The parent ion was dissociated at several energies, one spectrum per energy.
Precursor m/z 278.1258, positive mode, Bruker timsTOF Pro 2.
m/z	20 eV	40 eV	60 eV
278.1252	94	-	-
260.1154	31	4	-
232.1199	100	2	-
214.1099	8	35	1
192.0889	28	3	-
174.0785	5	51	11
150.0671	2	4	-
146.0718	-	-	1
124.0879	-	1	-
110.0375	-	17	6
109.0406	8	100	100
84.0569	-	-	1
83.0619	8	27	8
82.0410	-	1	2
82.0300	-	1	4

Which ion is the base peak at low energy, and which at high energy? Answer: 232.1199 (C11H14N5O+) and 109.0406 (C5H5N2O+), respectively.
1. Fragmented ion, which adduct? [M+H]+
2. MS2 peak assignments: 260.1154 C12H14N5O2+, 232.1199 C11H14N5O+, 214.1099 C11H12N5+, 192.0889 C8H10N5O+, 174.0785 C8H8N5+, 109.0406 C5H5N2O+, 83.0619 C4H7N2+
3. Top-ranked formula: C12H15N5O3
4. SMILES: O=C(Nc1ccn(C(C)(C)C(=O)O)n1)c1cnn(C)c1
